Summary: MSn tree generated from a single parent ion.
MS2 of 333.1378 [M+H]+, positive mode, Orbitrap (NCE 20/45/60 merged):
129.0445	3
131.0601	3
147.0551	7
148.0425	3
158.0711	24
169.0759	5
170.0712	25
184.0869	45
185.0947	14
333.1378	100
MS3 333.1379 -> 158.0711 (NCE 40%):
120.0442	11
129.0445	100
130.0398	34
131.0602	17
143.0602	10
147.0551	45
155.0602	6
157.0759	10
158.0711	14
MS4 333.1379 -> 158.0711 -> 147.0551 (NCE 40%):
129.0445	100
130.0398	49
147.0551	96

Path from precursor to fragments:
C16H21N4O2S+ -(C7H13NO2S)-> C9H8N3+
{"formula": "C16H20N4O2S", "smiles": "CN(CC1CN(c2cnc3ccccc3n2)C1)S(=O)(=O)C1CC1"}
